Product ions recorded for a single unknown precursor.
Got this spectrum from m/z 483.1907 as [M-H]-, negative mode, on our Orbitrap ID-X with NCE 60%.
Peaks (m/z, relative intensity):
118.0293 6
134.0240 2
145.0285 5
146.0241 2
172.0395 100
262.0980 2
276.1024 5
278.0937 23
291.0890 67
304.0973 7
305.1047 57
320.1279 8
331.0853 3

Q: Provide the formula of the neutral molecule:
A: C29H28N2O5
Q: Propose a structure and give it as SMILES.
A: c1(NC(=O)Cn2cc(C(=O)c3ccc(CC)cc3)c(=O)c3cc(OCC)ccc32)ccccc1OC
